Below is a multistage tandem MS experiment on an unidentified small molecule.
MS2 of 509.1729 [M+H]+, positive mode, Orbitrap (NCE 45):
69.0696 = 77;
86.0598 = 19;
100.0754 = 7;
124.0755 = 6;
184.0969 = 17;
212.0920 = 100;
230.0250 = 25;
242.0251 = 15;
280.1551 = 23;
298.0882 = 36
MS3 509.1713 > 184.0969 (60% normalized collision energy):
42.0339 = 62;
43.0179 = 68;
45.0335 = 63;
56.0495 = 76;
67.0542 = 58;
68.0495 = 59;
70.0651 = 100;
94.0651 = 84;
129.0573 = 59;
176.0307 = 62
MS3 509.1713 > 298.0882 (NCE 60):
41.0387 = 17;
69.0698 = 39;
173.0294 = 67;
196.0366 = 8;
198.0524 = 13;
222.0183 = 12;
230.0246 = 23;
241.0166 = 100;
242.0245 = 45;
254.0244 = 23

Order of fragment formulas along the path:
C25H28F3N2O4S+ -(C16H14F3NOS)-> C9H14NO3+
Question: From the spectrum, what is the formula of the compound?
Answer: C25H27F3N2O4S
Question: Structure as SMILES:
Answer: c1(OCCCCCSc2ccnc3cc(C(F)(F)F)ccc23)coc(CN2CCOCC2)cc1=O
